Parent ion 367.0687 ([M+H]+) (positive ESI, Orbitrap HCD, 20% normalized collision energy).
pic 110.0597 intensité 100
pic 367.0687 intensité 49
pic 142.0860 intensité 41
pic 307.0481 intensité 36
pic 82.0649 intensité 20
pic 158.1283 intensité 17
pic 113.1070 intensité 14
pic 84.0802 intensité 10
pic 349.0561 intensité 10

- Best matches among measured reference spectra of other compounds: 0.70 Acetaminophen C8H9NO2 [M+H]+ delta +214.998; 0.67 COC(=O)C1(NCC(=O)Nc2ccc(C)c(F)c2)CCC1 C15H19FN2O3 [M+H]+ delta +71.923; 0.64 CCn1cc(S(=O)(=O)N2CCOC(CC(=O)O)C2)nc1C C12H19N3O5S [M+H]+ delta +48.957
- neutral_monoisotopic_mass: 366.0619
- What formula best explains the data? C16H15ClN2O6
- Ion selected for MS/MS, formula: C16H16ClN2O6+
- Main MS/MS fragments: 307.0481 C14H12ClN2O4+, 142.0860 C7H12NO2+, 110.0597 C6H8NO+
- Annotated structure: COC(=O)C1CCN2C(=O)N(c3cc4c(cc3Cl)OCO4)C(=O)C2C1
